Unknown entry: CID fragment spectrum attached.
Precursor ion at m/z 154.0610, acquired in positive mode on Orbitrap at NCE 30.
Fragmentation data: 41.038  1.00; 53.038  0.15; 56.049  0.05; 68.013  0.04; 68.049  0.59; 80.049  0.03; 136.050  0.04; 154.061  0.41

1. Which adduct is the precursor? [M+H]+
2. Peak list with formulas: 136.050 C6H6N3O+, 41.038 C3H5+
3. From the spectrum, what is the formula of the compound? C6H7N3O2
4. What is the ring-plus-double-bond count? 5
5. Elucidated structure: C=CCn1cc(C(=O)O)nn1
